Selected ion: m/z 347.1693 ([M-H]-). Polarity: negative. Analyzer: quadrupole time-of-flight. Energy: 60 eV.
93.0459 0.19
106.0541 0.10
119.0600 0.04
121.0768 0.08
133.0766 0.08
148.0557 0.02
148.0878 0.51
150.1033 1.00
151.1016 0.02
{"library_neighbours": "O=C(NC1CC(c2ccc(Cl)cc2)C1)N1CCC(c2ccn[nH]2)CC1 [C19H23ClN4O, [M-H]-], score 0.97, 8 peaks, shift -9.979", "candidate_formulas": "C18H22F2N4O (+1.2 ppm), C18H30F2S2 (+2.5 ppm), C18H25FN4S (-5.2 ppm), C11H25N8O3P (-6.2 ppm), C17H30Cl2N2O (+8.8 ppm); 46 CHNOPSFCl formulas within 10 ppm", "formula": "C18H22F2N4O", "precursor_ion": "C18H21F2N4O-", "fragments": "150.1033 C8H12N3-; 148.0878 C8H10N3-; 133.0766 C8H9N2-; 121.0768 C7H9N2-; 119.0600 C7H7N2-; 106.0541 C6H6N2-; 93.0459 C5H5N2-", "smiles": "N1(C(=O)NCC(C)c2ccc(F)cc2F)CCC(c2ccn[nH]2)CC1", "name": "N-[2-(2,4-difluorophenyl)propyl]-4-(1H-pyrazol-5-yl)piperidine-1-carboxamide"}
